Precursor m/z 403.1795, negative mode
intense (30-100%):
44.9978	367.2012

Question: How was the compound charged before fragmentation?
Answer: [M+Cl]-
Question: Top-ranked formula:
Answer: C22H28N2O3
Question: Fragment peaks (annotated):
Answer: 367.2012 C22H27N2O3-
Question: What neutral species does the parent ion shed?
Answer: ClH (hydrogen chloride) to 367.2012
Question: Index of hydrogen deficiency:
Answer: 10
Question: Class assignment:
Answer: Benzene and substituted derivatives / Benzoic acids and derivatives
Question: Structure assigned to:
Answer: Methoxyfenozide
Question: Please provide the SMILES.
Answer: COc1cccc(C(=O)NN(C(=O)c2cc(C)cc(C)c2)C(C)(C)C)c1C
Question: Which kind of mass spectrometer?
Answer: Orbitrap ID-X
Question: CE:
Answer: 15% (normalized)
